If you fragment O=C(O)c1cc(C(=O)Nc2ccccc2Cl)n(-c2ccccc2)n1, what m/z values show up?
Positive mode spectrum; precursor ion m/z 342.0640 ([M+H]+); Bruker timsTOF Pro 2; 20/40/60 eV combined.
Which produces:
strong (>30%): 171.0555 [C10H7N2O+] 324.0541 [C17H11ClN3O2+]
medium (5-30%): 89.0391 116.0497 126.0109 [C6H5ClN+] 142.0529 [C9H6N2+] 342.0645 [C17H13ClN3O3+]
weak (<5%): 77.0391 [C6H5+] 115.0419
